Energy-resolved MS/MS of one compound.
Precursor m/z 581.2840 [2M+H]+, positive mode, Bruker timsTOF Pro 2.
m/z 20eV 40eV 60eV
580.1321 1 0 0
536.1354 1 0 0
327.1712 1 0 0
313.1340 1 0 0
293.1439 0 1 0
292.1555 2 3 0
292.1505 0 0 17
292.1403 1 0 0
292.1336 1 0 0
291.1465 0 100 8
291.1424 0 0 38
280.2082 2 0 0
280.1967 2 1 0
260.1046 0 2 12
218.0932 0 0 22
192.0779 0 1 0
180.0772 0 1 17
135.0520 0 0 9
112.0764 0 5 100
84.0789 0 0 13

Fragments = 291.1465 C14H19N4O3+; 260.1046 C13H14N3O3+; 218.0932 C11H12N3O2+; 180.0772 C8H10N3O2+; 112.0764 C6H10NO+
Formula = C14H18N4O3
Smiles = CN1C(=O)CCC1CNC(=O)c1cc(=O)[nH]c(C2CC2)n1
